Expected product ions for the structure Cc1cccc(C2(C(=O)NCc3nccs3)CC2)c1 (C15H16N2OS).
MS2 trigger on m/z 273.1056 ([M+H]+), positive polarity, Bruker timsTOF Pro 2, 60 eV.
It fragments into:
mz,intensity
91.054,999
116.062,643
115.055,591
129.070,154
131.086,110
128.063,97
